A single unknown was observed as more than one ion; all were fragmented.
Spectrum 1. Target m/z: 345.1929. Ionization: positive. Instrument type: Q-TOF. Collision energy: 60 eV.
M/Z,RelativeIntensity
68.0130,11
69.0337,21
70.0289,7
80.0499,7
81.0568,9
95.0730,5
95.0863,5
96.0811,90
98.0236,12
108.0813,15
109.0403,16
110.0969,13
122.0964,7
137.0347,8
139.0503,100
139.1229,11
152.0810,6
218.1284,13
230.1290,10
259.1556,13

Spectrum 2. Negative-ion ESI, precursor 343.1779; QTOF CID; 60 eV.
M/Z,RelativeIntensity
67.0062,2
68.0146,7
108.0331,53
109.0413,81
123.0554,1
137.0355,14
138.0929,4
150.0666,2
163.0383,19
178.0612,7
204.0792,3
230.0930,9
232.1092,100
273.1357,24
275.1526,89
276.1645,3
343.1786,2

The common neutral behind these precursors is 344.1856 from 345.1929 as [M+H]+; 344.1852 from 343.1779 as [M-H]-.
{"formula": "C18H24N4O3", "fragments": "from the [M+H]+ precursor, 139.0503 C6H7N2O2+, 109.0403 C5H5N2O+, 108.0813 C7H10N+, 96.0811 C6H10N+, 69.0337 C4H5O+", "smiles": "Cc1nc(C(=O)N2CC3(C)CN(C(=O)C4CC4)CC3(C)C2)cc(=O)[nH]1"}
